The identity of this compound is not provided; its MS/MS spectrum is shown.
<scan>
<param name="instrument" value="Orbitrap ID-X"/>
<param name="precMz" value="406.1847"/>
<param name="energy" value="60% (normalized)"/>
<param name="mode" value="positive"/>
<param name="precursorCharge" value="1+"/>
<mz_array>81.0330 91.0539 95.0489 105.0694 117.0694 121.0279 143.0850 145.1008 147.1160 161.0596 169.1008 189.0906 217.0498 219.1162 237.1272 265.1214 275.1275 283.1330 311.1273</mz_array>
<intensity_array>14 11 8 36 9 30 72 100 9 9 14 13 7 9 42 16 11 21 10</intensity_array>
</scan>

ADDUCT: [M+NH4]+
FORMULA: C21H24O7
RDBE: 10
NP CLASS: Terpenoids > Diterpenoids > Colensane and Clerodane diterpenoids
GROUPS: ester, lactone, furan
SMILES: CC(=O)OC1CC2C(=O)OC(c3ccoc3)CC2(C)C2CC3CC(C(=O)O3)C12
NAME: 8-epidiosbulbin E acetate
